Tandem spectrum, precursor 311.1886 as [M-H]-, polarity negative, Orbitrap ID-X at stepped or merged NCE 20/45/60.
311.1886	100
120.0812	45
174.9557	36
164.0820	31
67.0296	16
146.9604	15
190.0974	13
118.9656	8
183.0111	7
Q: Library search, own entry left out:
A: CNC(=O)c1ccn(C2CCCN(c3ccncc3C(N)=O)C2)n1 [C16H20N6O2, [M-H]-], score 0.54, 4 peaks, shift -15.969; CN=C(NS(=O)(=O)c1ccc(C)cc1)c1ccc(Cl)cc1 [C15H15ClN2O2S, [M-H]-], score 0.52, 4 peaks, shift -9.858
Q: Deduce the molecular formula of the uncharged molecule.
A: C18H24N4O
Q: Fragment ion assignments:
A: 190.0974 C10H12N3O-, 164.0820 C8H10N3O-, 120.0812 C8H10N-
Q: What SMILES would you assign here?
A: Cc1ccc(C)c(N2CCN(c3nc(=O)c(C)c(C)[nH]3)CC2)c1
